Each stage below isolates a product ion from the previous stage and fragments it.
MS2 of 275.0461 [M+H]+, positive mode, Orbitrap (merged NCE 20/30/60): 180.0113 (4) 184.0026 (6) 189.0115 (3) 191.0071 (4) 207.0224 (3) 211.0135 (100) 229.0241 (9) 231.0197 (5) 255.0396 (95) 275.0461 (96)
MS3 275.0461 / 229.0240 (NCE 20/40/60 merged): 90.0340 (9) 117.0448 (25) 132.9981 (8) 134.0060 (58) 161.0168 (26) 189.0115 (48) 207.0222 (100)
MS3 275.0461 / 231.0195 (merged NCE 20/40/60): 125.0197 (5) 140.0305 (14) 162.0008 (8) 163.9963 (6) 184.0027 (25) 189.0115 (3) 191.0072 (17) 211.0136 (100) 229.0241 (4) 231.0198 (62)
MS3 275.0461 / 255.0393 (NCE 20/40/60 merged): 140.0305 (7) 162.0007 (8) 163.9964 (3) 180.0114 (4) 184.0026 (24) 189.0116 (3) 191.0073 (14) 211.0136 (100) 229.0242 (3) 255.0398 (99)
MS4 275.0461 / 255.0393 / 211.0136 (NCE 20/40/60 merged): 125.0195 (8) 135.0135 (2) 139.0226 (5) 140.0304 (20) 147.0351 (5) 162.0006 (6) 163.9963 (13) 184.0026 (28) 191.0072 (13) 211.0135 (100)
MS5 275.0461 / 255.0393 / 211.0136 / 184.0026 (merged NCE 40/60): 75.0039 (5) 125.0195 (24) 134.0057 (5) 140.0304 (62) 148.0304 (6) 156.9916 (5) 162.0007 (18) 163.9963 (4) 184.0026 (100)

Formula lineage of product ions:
C11H10F3N2OS+, minus C2H3F gives C9H7F2N2OS+
C11H10F3N2OS+, minus C2H4O gives C9H6F3N2S+
C11H10F3N2OS+, minus FH gives C11H9F2N2OS+, minus C2H4O gives C9H5F2N2S+, minus CHN gives C8H4F2NS+
Question: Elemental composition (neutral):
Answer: C11H9F3N2OS
Question: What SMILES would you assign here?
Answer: OC1CN(c2nc3c(C(F)(F)F)cccc3s2)C1
